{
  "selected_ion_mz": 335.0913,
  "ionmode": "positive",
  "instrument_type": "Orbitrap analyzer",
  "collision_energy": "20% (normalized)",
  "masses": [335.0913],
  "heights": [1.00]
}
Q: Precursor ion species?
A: [M+H]+
Q: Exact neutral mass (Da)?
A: 334.0842
Q: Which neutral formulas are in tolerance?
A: C20H14O5 (-0.3 ppm), C16H10F4N4 (-0.4 ppm), C10H12F2N6O5 (+0.9 ppm), C11H19ClF3N2O2P (+4.6 ppm); 50 CHNOPSFCl formulas within 5 ppm
Q: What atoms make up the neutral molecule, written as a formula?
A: C16H10F4N4
